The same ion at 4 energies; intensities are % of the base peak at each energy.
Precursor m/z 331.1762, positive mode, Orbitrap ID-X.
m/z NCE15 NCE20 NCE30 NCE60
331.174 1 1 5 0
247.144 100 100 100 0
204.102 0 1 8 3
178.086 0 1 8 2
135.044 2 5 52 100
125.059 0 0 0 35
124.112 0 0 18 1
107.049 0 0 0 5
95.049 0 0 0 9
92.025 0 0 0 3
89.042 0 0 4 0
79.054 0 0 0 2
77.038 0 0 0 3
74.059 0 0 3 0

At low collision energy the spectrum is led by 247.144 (C14H19N2O2+); at high energy, 135.044 (C8H7O2+) takes over.
Adduct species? [M+H]+. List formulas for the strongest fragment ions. 247.144 C14H19N2O2+; 135.044 C8H7O2+. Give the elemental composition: C17H22N4O3. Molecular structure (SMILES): COc1cccc(C(=O)N2CCN(C(C)c3nc(C)no3)CC2)c1. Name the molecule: 1-(3-methoxybenzoyl)-4-[1-(3-methyl-1,2,4-oxadiazol-5-yl)ethyl]piperazine.
